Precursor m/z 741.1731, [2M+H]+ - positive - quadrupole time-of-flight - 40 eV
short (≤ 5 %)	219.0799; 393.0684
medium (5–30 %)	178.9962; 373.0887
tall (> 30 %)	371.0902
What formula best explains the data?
C16H19FN2O3S2
Note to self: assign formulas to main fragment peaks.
219.0799 C8H15N2O3S+, 178.9962 C9H4FOS+
Annotated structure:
CS(=O)(=O)NCC1CCCN(C(=O)c2cc3cc(F)ccc3s2)C1
Known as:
N-{[1-(5-fluoro-1-benzothiophene-2-carbonyl)piperidin-3-yl]methyl}methanesulfonamide
